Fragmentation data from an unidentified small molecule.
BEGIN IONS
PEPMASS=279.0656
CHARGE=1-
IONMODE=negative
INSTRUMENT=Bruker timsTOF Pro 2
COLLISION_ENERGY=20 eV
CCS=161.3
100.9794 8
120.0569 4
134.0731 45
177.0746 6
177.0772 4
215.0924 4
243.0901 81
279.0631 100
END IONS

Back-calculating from [M-H]-, 279.0656 + 1.0073 yields a neutral mass of 280.0729 Da.
formula_candidates=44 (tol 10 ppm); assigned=C12H13ClN4O2; error=+0.6 ppm; rdbe=8
How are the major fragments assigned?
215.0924 C11H11N4O-, loss of CHClO
177.0772 C8H9N4O-, loss of C4H3ClO
134.0731 C7H8N3-, loss of C5H4ClNO2
120.0569 C6H6N3-, loss of C6H6ClNO2
100.9794 C4H2ClO-, loss of C8H10N4O
Cleavage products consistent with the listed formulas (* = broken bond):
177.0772 *C(=O)N1CCCCC1c1nc[nH]n1
134.0731 *CCCCC(*)c1nc[nH]n1
120.0569 *CCCC(*)c1nc[nH]n1
100.9794 *c1ccoc1Cl
Everything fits O=C(c1ccoc1Cl)N1CCCCC1c1nc[nH]n1, a C12H13ClN4O2 molecule.
